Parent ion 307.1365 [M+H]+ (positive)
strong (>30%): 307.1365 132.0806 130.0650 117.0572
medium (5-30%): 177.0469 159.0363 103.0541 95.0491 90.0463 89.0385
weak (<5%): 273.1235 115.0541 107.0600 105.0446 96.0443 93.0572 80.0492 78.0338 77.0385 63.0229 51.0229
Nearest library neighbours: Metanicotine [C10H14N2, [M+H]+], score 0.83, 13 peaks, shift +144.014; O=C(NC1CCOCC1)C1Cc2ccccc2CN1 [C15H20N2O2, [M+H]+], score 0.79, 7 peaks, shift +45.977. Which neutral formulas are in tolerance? C15H16F2N4O (0.0 ppm), C17H22O3S (+0.8 ppm), C15H24F2S2 (+1.5 ppm), C17H20ClFN2 (-2.2 ppm), C12H23ClN4OS (+3.6 ppm); 17 CHNOPSFCl formulas within 5 ppm. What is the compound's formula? C15H16F2N4O. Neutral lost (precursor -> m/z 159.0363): C9H12N2. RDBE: 9. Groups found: amide, pyridine, pyrazole. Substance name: N-[cyclopropyl(pyridin-3-yl)methyl]-5-(difluoromethyl)-1-methyl-1H-pyrazole-3-carboxamide. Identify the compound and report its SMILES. Cn1nc(C(=O)NC(c2cccnc2)C2CC2)cc1C(F)F. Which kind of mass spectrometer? Orbitrap ID-X, MSn scans merged into one pseudo-MS2. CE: NCE 20/30/40/60 merged.
